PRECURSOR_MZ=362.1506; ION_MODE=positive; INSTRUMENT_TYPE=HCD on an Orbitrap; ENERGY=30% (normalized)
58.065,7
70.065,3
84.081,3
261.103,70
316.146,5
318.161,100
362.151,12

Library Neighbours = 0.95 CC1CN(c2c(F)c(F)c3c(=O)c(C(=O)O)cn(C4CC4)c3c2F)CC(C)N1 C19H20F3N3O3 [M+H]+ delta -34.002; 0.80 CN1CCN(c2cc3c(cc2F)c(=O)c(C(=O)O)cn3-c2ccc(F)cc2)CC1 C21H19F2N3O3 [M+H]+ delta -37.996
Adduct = [M+H]+
Neutral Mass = 361.1438
Candidate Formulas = C18H20FN3O4 (-1.3 ppm), C19H24NO4P (-2.7 ppm), C11H20FN9O2S (-3.2 ppm), C12H26Cl2FN5O2 (-4.0 ppm), C15H20N7O2P (+4.7 ppm); 41 CHNOPSFCl formulas within 5 ppm
Formula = C18H20FN3O4
Fragments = 318.161 C17H21FN3O2+, 316.146 C17H19FN3O2+, 261.103 C14H14FN2O2+, 70.065 C4H8N+, 58.065 C3H8N+
Class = Quinoline carboxylic acids
Smiles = CC1COc2c(N3CCN(C)CC3)c(F)cc3c(=O)c(C(=O)O)cn1c23
Name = Levofloxacin
Reported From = Streptomyces hygroscopicus
